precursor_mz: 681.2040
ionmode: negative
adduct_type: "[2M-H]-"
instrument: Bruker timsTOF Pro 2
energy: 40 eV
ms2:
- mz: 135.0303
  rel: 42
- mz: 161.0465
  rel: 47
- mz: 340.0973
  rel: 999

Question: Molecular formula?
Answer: C15H15N7OS
Question: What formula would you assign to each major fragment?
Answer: 340.0973 C15H14N7OS-
Question: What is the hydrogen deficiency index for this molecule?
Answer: 12
